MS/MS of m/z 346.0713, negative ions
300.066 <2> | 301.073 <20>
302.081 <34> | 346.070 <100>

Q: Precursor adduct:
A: [M-H]-
Q: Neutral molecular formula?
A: C20H13NO5
Q: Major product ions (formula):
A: 302.081 C19H12NO3-; 301.073 C19H11NO3-
Q: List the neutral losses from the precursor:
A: CO2 (carbon dioxide) to 302.081
Q: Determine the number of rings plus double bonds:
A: 15
Q: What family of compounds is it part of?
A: 1-benzopyrans
Q: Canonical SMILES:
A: Nc1ccc2c(c1)C1(OC2=O)c2ccc(O)cc2Oc2cc(O)ccc21
Q: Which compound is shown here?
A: 6-Aminofluorescein
Q: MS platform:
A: Orbitrap ID-X
Q: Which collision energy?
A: NCE 20%
